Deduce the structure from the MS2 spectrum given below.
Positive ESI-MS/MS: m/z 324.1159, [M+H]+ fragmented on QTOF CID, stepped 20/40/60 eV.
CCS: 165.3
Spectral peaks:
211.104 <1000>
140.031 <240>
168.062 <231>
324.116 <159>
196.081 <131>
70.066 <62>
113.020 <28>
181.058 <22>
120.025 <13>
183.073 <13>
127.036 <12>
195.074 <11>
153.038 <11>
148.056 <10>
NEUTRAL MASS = 323.1081
PRECURSOR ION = C15H16F2N3O3+
FRAGMENTS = 211.104 C11H13F2N2+, 196.081 C10H10F2N2+, 168.062 C9H8F2N+, 140.031 C7H4F2N+, 70.066 C4H8N+
FORMULA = C15H15F2N3O3
RDBE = 9
GROUPS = carboxylic acid, tertiary amine, aniline nitrogen, benzene ring, piperazine, aryl fluoride
SMILES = c1(C(=O)O)coc(CN2CCN(c3cc(F)ccc3F)CC2)n1
